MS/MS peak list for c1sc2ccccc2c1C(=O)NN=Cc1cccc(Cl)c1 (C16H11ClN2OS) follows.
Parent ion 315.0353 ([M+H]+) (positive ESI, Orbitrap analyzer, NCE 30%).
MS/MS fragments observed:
161.006 (100%) = C9H5OS+
138.011 (86%) = C7H5ClN+
135.026 (55%) = C8H7S+
181.016 (50%) = C8H6ClN2O+
160.022 (27%) = C9H6NS+
315.036 (22%) = C16H12ClN2OS+
139.006 (6%)
129.010 (5%)
